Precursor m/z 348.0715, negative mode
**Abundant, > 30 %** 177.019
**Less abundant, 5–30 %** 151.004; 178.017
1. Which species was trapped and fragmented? [M-H]-
2. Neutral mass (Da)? 349.0784
3. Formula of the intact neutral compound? C17H16FNO4S
4. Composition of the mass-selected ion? C17H15FNO4S-
5. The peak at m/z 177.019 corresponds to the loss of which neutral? C7H9NO4
6. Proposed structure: O=C(O)CC1CN(C(=O)c2ccc(-c3ccc(F)cc3)s2)CCO1
7. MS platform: Bruker timsTOF Pro 2
8. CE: 60 eV
9. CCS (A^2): 190.4
